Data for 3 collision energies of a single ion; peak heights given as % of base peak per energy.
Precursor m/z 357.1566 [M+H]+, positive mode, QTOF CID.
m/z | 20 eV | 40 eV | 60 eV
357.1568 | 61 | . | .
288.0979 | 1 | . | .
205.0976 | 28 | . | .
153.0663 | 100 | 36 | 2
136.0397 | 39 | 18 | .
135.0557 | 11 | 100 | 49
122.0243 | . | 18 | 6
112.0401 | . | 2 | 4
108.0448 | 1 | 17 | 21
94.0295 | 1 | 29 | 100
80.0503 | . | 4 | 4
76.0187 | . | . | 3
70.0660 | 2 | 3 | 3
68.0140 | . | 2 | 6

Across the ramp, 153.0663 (C7H9N2O2+) is the base peak at the low end and 94.0295 (C5H4NO+) at the high end.
Q: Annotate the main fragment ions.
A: 205.0976 C11H13N2O2+; 153.0663 C7H9N2O2+; 136.0397 C7H6NO2+; 135.0557 C7H7N2O+; 122.0243 C6H4NO2+; 108.0448 C6H6NO+; 94.0295 C5H4NO+
Q: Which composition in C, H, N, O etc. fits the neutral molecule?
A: C18H20N4O4
Q: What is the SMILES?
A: CNC(=O)c1cc(OC2CCN(C(=O)c3conc3C3CC3)C2)ccn1
